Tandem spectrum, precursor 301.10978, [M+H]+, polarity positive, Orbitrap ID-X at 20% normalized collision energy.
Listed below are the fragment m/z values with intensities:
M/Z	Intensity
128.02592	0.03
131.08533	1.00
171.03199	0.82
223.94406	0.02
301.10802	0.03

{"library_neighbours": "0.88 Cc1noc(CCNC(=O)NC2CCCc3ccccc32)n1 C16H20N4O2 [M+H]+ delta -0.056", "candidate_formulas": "C7H15ClF2N8O (-0.1 ppm), C17H17ClN2O (-1.5 ppm), C11H18F2O7 (+1.5 ppm), C10H14ClFN8 (+3.7 ppm); 18 CHNOPSFCl formulas within 5 ppm", "formula": "C17H17ClN2O", "smiles": "O=C(Nc1ccc(Cl)cc1)NC1CCCc2ccccc21"}
